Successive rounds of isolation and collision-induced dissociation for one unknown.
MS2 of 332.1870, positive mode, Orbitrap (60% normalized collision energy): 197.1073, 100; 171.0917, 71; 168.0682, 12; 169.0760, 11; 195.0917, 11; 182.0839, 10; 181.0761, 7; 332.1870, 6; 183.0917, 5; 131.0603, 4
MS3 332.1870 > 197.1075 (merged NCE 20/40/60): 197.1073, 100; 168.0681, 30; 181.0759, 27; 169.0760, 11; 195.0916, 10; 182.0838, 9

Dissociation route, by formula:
C20H22N5+ -(C7H9N3)-> C13H13N2+
Question: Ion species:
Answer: [M+H]+
Question: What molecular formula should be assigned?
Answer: C20H21N5
Question: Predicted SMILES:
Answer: c1cnc2nc(C3CCN(c4ccnc(C5CC5)n4)CC3)ccc2c1
